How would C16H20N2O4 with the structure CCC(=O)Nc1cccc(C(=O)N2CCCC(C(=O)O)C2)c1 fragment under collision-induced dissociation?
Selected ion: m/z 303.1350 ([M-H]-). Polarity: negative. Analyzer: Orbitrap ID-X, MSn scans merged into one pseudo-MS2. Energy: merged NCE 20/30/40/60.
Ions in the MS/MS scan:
strong | 92.051 [C6H6N-], 148.077 [C9H10NO-], 259.145 [C15H19N2O2-]
medium | 41.998 [CNO-], 72.045 [C3H6NO-], 135.057 [C7H7N2O-], 147.057 [C8H7N2O-], 147.069 [C9H9NO-], 203.119 [C12H15N2O-], 303.135 [C16H19N2O4-]
weak | 55.019 [C3H3O-], 145.041 [C8H5N2O-], 203.083 [C11H11N2O2-]
